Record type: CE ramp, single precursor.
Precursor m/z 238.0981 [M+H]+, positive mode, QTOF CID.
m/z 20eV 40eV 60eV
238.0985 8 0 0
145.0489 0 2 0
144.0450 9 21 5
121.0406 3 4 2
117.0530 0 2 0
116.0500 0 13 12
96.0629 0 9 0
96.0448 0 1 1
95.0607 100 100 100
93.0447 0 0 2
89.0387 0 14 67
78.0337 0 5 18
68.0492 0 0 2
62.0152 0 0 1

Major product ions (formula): 144.0450 C9H6NO+, 116.0500 C8H6N+, 95.0607 C5H7N2+, 78.0337 C5H4N+
Give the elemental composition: C14H11N3O
Proposed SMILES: O=C(Nc1ccncc1)c1cc2ccccc2[nH]1
